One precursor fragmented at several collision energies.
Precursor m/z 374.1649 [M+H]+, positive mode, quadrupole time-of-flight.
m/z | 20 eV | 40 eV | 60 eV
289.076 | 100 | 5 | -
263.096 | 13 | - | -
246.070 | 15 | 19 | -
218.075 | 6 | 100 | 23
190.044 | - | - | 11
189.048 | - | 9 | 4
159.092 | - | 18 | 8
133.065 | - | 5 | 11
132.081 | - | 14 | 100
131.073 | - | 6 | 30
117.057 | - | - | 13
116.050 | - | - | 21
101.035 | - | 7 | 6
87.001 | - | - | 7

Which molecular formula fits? C18H23N5O2S. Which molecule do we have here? 1-cyclopentyl-3-(2-{[5-(4-ethylphenyl)-4H-1,2,4-triazol-3-yl]sulfanyl}acetyl)urea. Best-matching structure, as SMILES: CCc1ccc(-c2nnc(SCC(=O)NC(=O)NC3CCCC3)[nH]2)cc1.
